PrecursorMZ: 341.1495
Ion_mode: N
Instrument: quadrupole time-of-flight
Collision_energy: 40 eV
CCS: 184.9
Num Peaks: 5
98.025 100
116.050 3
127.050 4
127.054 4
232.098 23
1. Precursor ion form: [M-H]-
2. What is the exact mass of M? 342.1580
3. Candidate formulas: C9H24Cl2N10 (+1.5 ppm), C19H22N2O4 (-3.5 ppm), C16H23FN2O5 (-6.8 ppm), C14H28ClFN2O2S (+6.9 ppm); 53 CHNOPSFCl formulas within 10 ppm
4. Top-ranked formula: C19H22N2O4
5. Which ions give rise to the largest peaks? 232.098 C13H14NO3-; 127.050 C5H7N2O2-; 116.050 C8H6N-; 98.025 C4H4NO2-
6. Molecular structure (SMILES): c1(CNC(=O)C2CC(=O)N(Cc3ccco3)C2)ccccc1COC
7. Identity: 1-[(furan-2-yl)methyl]-N-{[2-(methoxymethyl)phenyl]methyl}-5-oxopyrrolidine-3-carboxamide
